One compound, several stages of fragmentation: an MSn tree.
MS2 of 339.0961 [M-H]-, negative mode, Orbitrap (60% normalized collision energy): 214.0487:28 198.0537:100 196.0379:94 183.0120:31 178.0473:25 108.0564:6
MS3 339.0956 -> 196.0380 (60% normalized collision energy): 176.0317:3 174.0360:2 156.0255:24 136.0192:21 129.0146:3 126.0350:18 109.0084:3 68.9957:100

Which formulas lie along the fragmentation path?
C16H14F3N2O3- -(C6H9NO3)-> C10H5F3N-
{"formula": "C16H15F3N2O3", "smiles": "Cn1c(C(=O)N2CCC(C(=O)O)C2)cc2cc(C(F)(F)F)ccc21"}
